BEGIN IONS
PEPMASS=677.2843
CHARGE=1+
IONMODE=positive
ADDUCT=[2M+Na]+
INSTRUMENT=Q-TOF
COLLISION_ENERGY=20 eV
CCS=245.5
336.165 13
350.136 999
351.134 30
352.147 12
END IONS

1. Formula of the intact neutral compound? C19H21NO4
2. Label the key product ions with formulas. 350.136 C19H21NNaO4+
